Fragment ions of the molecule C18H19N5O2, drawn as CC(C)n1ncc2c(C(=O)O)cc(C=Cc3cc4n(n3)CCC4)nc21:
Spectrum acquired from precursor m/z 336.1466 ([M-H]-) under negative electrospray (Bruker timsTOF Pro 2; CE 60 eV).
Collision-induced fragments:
**LARGE, >30%** 164.0499 / 182.0716 / 192.0568 / 220.0878 / 249.1047
**MEDIUM, 5-30%** 141.0456 / 193.0769 / 194.0839 / 248.0936
